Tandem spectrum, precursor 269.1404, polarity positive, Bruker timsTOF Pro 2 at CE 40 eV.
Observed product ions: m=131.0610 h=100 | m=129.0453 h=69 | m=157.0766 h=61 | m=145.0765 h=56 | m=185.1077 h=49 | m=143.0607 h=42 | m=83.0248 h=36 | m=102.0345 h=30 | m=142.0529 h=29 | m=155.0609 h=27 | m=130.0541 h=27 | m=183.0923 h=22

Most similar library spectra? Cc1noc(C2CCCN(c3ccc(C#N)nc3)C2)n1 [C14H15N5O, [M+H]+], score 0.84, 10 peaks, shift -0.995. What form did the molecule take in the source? [M+H]+. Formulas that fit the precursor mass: C7H18ClFN8 (+1.6 ppm), C15H16N4O (+2.7 ppm), C13H21N2O2P (-3.5 ppm), C14H21ClN2O (-4.2 ppm), C8H13FN10 (+8.4 ppm); 18 CHNOPSFCl formulas within 10 ppm. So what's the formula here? C15H16N4O. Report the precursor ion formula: C15H17N4O+. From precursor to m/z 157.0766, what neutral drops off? C5H8N2O. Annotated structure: Cc1noc(C2CCCN(c3ccc(C#N)cc3)C2)n1.
